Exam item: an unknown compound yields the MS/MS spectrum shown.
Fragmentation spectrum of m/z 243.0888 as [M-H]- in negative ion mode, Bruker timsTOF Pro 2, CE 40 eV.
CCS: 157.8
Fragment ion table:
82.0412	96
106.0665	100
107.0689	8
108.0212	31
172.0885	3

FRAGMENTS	108.0212 C4H2N3O-; 106.0665 C7H8N-; 82.0412 C3H4N3-
FORMULA	C12H12N4O2
SMILES	Cc1cccc(NC(=O)C(=O)Nc2cc[nH]n2)c1
NAME	N'-(3-methylphenyl)-N-(1H-pyrazol-3-yl)ethanediamide
